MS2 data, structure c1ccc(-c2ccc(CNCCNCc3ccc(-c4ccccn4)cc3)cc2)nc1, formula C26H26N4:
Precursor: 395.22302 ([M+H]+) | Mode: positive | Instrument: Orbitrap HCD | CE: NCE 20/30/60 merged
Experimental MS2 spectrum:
167.07307=10 "C12H9N+";168.08079=100 "C12H10N+";169.08847=2 "C12H11N+";185.10750=8 "C12H13N2+";211.12319=17 "C14H15N2+";226.13424=2 "C14H16N3+";395.22325=5 "C26H27N4+"
